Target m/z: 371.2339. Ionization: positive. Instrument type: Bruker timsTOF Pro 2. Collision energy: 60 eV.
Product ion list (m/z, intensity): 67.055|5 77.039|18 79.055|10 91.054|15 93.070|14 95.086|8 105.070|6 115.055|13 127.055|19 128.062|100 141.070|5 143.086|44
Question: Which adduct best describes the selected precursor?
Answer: [M+H]+
Question: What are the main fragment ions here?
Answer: 143.086 C11H11+, 128.062 C10H8+, 127.055 C10H7+, 91.054 C7H7+, 77.039 C6H5+
Question: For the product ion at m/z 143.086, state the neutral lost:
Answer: C11H20N2O3
Question: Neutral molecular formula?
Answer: C22H30N2O3
Question: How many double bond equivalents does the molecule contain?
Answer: 9
Question: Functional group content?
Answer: urea; benzene ring
Question: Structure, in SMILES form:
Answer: C12c3ccccc3CCC1C2NC(=O)NC1CC(OCC)C12CCOCC2
